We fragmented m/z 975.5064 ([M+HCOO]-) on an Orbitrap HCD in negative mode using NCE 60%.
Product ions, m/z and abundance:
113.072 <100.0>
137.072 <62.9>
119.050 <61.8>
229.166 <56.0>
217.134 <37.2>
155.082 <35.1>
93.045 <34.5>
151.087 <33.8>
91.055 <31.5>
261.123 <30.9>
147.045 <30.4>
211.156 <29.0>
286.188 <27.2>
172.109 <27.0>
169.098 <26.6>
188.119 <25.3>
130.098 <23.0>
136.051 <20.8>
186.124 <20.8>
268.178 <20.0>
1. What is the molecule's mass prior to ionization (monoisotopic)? 930.5076
2. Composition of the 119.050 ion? C8H7O-
3. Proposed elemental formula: C46H66N12O9
4. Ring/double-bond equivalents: 20
5. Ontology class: Organic acids and derivatives > Carboxylic acids and derivatives > Amino acids, peptides, and analogues
6. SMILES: C(N)(N)=NCCCC(N)C(=O)NC(C(=O)NC(Cc1ccc(O)cc1)C(=O)NC(C(=O)NC(Cc1cnc[nH]1)C(=O)N1CCCC1C(=O)NC(Cc1ccccc1)C(=O)O)C(C)CC)C(C)C
7. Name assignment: Angiotensin iii
